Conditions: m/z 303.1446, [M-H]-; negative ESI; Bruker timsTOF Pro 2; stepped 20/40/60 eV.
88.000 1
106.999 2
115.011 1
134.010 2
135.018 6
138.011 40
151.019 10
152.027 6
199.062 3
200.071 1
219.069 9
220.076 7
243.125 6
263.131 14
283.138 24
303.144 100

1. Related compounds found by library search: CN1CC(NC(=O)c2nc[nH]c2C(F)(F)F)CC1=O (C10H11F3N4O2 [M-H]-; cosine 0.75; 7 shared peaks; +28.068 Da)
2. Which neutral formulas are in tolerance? C13H19F3N4O (+2.6 ppm), C18H24O2S (+7.2 ppm), C10H20N6O5 (+7.8 ppm); 23 CHNOPSFCl formulas within 10 ppm
3. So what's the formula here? C13H19F3N4O
4. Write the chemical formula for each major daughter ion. 283.138 C13H17F2N4O-; 263.131 C13H16FN4O-; 138.011 C5HFN3O-
5. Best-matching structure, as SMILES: CCCN1CCCC1CNC(=O)c1nc[nH]c1C(F)(F)F
